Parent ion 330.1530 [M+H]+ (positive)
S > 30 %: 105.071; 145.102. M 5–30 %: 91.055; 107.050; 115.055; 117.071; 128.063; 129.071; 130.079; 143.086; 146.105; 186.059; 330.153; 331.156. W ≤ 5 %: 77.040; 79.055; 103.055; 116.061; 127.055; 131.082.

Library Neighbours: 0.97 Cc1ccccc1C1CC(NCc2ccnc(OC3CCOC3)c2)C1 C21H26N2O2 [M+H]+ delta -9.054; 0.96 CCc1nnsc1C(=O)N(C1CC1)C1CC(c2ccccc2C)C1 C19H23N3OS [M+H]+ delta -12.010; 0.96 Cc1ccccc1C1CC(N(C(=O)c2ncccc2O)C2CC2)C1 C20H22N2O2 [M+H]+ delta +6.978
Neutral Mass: 329.1449
Formula: C19H23NO2S
Fragments: 145.102 C11H13+, 130.079 C10H10+, 129.071 C10H9+, 117.071 C9H9+, 105.071 C8H9+
Smiles: Cc1ccccc1C1CC(NCc2ccc(S(C)(=O)=O)cc2)C1
Instrument: Bruker timsTOF Pro 2
Collision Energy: 20/40/60 eV combined
Ccs: 182.6
